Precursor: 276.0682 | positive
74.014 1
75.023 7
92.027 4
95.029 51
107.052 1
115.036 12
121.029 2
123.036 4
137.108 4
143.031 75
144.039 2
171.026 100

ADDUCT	[M+H]+
NEUTRAL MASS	275.0605
FORMULA	C11H11F2NO5
FRAGMENTS	171.026 C8H5F2O2+, 143.031 C7H5F2O+, 115.036 C6H5F2+, 95.029 C6H4F+, 75.023 C6H3+
GROUPS	carboxylic acid; amide; alcohol; benzene ring
SMILES	O=C(NC(CO)C(=O)O)c1cccc(OC(F)F)c1
INSTRUMENT	Bruker timsTOF Pro 2
COLLISION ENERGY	40 eV
CCS	158.0
